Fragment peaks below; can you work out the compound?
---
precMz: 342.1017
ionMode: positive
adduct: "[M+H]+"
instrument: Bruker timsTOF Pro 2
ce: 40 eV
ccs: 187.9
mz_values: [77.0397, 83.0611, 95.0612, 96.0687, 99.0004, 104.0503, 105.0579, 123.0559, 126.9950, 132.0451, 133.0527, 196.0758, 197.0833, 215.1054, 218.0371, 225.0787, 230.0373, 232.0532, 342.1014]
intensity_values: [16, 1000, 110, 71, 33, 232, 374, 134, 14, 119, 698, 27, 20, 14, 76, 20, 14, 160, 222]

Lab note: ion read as [M+H]+, so M = 342.1017 - 1.0073 = 341.0944 Da.
Elemental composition C18H16ClN3O2 (+3.9 ppm, RDBE 12), picked from 76 formulas within 10 ppm.
Annotated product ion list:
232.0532 C13H11ClNO+, loss of C5H6N2O
218.0371 C12H9ClNO+, loss of C6H8N2O
132.0451 C8H6NO+, loss of C10H11ClN2O
123.0559 C6H7N2O+, loss of C12H10ClNO
105.0579 C7H7N+, loss of C11H10ClN2O2
104.0503 C7H6N+, loss of C11H11ClN2O2
96.0687 C5H8N2+, loss of C13H9ClNO2
95.0612 C5H7N2+, loss of C13H10ClNO2
83.0611 C4H7N2+, loss of C14H10ClNO2
Fragment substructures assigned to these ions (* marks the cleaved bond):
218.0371 *Nc1ccc(Oc2ccccc2Cl)cc1
132.0451 *CC(=O)Nc1ccc(*)cc1
123.0559 *C(=O)Cn1ccnc1C
96.0687 *Cn1ccnc1C
All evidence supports C18H16ClN3O2 with the connectivity Cc1nccn1CC(=O)Nc1ccc(Oc2ccccc2Cl)cc1.
